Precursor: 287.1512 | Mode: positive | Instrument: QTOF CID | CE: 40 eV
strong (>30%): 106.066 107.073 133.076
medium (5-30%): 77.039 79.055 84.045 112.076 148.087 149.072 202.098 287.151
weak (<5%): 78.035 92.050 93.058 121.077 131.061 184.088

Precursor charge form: [M+H]+. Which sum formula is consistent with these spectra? C15H18N4O2. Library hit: 1-ethyl-4-{3-[(6-methylpyridin-3-yl)methyl]-1,2,4-oxadiazol-5-yl}pyrrolidin-2-one. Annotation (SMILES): CCN1CC(c2nc(Cc3ccc(C)nc3)no2)CC1=O.
